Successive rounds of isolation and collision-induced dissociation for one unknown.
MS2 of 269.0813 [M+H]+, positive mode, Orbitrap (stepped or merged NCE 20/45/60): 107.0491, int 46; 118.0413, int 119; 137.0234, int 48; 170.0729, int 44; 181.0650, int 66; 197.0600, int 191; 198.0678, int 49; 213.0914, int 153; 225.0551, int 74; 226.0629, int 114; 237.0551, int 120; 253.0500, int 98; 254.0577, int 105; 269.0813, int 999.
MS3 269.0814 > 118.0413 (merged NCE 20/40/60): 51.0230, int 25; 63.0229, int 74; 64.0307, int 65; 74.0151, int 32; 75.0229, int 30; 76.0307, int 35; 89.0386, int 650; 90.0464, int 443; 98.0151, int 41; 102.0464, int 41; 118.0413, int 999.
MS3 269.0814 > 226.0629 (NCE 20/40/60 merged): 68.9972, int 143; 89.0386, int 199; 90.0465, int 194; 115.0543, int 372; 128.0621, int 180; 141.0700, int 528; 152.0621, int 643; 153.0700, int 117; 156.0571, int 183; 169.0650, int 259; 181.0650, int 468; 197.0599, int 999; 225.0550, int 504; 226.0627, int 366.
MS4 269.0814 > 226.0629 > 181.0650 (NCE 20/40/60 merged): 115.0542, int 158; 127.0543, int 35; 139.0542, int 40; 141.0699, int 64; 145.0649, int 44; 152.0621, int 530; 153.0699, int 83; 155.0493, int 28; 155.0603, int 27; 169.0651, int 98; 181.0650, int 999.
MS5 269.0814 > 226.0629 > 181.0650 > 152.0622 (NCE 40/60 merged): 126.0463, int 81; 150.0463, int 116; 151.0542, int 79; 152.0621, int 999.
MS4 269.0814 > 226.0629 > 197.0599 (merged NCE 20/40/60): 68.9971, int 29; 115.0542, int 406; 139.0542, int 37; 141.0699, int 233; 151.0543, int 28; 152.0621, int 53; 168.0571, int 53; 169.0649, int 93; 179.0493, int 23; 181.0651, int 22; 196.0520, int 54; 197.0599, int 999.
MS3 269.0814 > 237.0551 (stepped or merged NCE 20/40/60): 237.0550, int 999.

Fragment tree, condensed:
C16H13O4+ -(C8H7O3)-> C8H6O+
C16H13O4+ -(C2H3O)-> C14H10O3+ -(CHO2)-> C13H9O+ -(CHO)-> C12H8+
C16H13O4+ -(C2H3O)-> C14H10O3+ -(CHO)-> C13H9O2+
C16H13O4+ -(CH4O)-> C15H9O3+
Formula	C16H12O4
Class	Isoflavonoids / O-methylated isoflavonoids
Name	formononetin
Smiles	COc1ccc(-c2coc3cc(O)ccc3c2=O)cc1
Main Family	Fabaceae
